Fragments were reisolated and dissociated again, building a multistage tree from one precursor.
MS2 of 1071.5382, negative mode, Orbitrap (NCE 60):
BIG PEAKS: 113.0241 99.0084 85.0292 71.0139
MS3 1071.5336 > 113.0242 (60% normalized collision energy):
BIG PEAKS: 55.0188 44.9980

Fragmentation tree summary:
C53H83O22- -(C48H78O19)-> C5H5O3-
1. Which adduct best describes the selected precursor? [M-H]-
2. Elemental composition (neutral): C53H84O22
3. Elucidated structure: C12(C)CCC3(C(=O)OC4OC(CO)C(O)C(O)C4O)CCC(C)(C)CC3C1=CCC1C3(C)CCC(OC4OC(C(=O)O)C(O)C(O)C4OC4OCC(O)C(OC5OC(C)C(O)C(O)C5O)C4O)C(C)(C)C3CCC12C
